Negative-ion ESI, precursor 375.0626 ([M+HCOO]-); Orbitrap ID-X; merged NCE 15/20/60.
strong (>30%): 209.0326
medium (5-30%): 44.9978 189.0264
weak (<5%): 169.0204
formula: C14H13F3N2O2S
smiles: CC(CS(C)(=O)=O)n1ccc2c(C(F)(F)F)c(C#N)ccc21
